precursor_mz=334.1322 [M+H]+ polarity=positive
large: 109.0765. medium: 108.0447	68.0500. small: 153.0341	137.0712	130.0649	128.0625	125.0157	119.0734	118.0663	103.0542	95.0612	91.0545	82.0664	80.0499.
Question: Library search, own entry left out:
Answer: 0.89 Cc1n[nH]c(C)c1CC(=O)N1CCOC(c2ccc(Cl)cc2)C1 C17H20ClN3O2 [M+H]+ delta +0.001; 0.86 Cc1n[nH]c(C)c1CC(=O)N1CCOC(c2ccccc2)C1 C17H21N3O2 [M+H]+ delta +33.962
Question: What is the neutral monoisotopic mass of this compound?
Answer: 333.1244
Question: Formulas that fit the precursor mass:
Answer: C17H20ClN3O2 (+1.6 ppm), C13H18F3N5S (+4.3 ppm), C10H17ClFN9O (+6.2 ppm), C13H26Cl2FNO3 (-7.4 ppm), C14H20FNO7 (+7.6 ppm); 58 CHNOPSFCl formulas within 10 ppm
Question: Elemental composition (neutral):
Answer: C17H20ClN3O2
Question: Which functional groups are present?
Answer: amide, benzene ring, morpholine, pyrazole, aryl chloride
Question: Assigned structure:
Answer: Cc1n[nH]c(C)c1CC(=O)N1CCOC(c2cccc(Cl)c2)C1
Question: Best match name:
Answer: 1-[2-(3-chlorophenyl)morpholin-4-yl]-2-(3,5-dimethyl-1H-pyrazol-4-yl)ethan-1-one
Question: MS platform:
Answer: Bruker timsTOF Pro 2
Question: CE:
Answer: 60 eV
Question: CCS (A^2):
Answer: 183.9
